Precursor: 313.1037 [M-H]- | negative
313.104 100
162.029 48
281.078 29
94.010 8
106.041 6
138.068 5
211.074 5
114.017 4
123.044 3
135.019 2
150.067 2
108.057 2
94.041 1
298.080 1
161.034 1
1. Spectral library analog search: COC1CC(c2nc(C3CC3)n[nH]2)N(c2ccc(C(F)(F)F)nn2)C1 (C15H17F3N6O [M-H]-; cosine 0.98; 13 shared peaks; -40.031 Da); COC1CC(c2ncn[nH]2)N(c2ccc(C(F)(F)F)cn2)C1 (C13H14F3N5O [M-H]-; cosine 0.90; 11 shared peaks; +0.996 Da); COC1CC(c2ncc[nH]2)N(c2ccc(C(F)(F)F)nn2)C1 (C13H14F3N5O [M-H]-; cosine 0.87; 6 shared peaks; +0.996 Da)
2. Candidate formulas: C12H13F3N6O (+2.2 ppm), C19H16F2O2 (-2.7 ppm), C11H17F3N2O5 (+6.4 ppm); 52 CHNOPSFCl formulas within 10 ppm
3. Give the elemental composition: C12H13F3N6O
4. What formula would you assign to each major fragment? 281.078 C11H8F3N6-, 162.029 C5H3F3N3-, 138.068 C6H8N3O-, 114.017 C5H2F2N-, 106.041 C5H4N3-
5. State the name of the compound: 3-[(2S,4R)-4-methoxy-2-(1H-1,2,4-triazol-5-yl)pyrrolidin-1-yl]-6-(trifluoromethyl)pyridazine
6. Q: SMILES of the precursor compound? COC1CC(c2ncn[nH]2)N(c2ccc(C(F)(F)F)nn2)C1
7. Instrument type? Bruker timsTOF Pro 2
8. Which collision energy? stepped 20/40/60 eV
9. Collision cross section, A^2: 168.1
